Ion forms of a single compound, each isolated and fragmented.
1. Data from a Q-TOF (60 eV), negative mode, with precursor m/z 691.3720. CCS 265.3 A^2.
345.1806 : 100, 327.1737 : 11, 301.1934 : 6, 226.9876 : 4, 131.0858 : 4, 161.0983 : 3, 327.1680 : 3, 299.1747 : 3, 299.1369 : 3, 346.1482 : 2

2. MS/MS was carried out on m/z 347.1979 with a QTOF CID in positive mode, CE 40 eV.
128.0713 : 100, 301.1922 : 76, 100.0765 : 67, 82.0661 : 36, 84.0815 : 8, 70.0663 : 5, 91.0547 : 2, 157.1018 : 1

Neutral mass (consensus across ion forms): 346.1896 from 691.3720 as [2M-H]-; 346.1906 from 347.1979 as [M+H]+
FORMULA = C19H26N2O4
FRAGMENTS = from the [M+H]+ precursor, 301.1922 C18H25N2O2+; 128.0713 C6H10NO2+; 100.0765 C5H10NO+; 84.0815 C5H10N+; 82.0661 C5H8N+
SMILES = O=C(CN1CCCC1C(=O)O)NCC1(c2ccccc2)CCOCC1
